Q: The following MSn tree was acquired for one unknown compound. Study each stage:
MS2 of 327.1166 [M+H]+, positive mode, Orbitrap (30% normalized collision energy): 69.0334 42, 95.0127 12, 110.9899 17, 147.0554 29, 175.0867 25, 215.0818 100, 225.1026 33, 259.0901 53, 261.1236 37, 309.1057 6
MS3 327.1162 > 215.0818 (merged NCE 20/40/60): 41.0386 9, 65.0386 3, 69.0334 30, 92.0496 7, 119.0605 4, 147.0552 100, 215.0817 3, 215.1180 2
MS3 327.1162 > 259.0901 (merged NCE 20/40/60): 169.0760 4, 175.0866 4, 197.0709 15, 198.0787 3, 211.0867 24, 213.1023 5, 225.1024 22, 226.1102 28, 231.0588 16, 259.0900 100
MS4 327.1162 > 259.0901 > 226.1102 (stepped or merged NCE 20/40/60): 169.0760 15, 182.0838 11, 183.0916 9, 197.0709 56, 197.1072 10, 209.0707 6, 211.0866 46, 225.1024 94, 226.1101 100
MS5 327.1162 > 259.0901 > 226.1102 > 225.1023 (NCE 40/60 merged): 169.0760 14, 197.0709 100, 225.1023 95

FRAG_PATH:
C18H19N2O2S+ -(C6H8S)-> C12H11N2O2+
C18H19N2O2S+ -(C4H4O)-> C14H15N2OS+ -(HS)-> C14H14N2O+ -(H)-> C14H13N2O+
Which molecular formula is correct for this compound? C18H18N2O2S. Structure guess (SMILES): O=C(Nc1ccc2c(c1)N(C(=O)c1cccs1)CCC2)C1CC1.
